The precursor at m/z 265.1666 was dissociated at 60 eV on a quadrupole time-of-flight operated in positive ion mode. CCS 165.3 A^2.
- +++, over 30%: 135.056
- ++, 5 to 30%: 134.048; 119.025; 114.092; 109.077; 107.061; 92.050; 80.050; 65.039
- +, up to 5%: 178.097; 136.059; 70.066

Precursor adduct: [M+H]+. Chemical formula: C13H20N4O2. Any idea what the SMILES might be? N1(CCNC(=O)Nc2ccncc2C)CCOCC1.
